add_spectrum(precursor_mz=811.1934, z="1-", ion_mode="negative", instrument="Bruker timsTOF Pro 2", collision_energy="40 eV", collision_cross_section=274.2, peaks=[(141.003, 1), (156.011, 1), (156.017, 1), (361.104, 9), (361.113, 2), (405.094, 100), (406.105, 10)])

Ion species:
[2M-H]-
Which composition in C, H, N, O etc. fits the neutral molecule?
C19H19FN2O5S
Parent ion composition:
C38H37F2N4O10S2-
Structure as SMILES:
O=C(O)c1ccc(S(=O)(=O)N2CCC(C(=O)Nc3ccc(F)cc3)CC2)cc1
